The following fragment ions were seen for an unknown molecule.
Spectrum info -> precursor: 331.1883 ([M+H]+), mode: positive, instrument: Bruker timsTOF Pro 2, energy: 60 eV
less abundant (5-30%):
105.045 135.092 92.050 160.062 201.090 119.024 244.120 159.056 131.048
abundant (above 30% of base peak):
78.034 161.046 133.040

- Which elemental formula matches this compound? C16H22N6O2
- Propose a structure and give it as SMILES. Cn1nnc2c(C(=O)N3CCCC3CN3CCOCC3)ccnc21
